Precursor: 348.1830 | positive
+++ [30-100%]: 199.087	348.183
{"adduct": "[M+H]+", "neutral_mass": "347.1746", "candidate_formulas": "C14H26ClF4N3 (+1.7 ppm), C9H26FN7O4S (+1.8 ppm), C20H21N5O (+3.2 ppm), C18H31Cl2NO (-7.3 ppm); 37 CHNOPSFCl formulas within 10 ppm", "formula": "C20H21N5O", "fragments": "199.087 C12H11N2O+", "smiles": "Cc1cc(C)n(-c2ccc(C(=O)N3CCC(c4cnccn4)C3)cc2)n1", "name": "2-{1-[4-(3,5-dimethyl-1H-pyrazol-1-yl)benzoyl]pyrrolidin-3-yl}pyrazine", "instrument": "Bruker timsTOF Pro 2", "collision_energy": "20 eV", "ccs": "193.6"}
